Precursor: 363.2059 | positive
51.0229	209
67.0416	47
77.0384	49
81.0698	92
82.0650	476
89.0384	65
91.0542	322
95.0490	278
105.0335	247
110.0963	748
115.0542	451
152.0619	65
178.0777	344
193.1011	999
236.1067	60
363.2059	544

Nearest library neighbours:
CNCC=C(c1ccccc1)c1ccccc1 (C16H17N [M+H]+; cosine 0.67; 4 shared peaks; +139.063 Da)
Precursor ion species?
[M+H]+
Possible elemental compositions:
C13H24F2N8O2 (-1.1 ppm), C23H26N2O2 (-2.2 ppm), C12H28F2N4O6 (+2.6 ppm); 21 CHNOPSFCl formulas within 5 ppm
Formula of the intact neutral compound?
C23H26N2O2
Peaks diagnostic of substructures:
91.0542 = benzyl/tropylium, 77.0384 = phenyl
What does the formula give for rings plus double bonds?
12
Which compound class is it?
Organoheterocyclic compounds > Tetrahydroisoquinolines > 1-phenyltetrahydroisoquinolines
Known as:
Solifenacin
Please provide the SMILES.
O=C(OC1CN2CCC1CC2)N1CCc2ccccc2C1c1ccccc1
MS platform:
Orbitrap ID-X, MSn scans merged into one pseudo-MS2
CE:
stepped or merged NCE 20/40/45/60
